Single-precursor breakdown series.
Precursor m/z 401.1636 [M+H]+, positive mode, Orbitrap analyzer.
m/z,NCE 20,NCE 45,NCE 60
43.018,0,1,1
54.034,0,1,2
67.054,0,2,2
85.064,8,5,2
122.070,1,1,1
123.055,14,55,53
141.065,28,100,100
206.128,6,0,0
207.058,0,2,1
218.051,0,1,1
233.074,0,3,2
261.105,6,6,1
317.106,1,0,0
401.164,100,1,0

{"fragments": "123.055 C6H7N2O+", "formula": "C20H24N4O3S", "smiles": "COc1ccc(C)c2sc(N(CC3CCCO3)C(=O)c3cc(C)n(C)n3)nc12"}
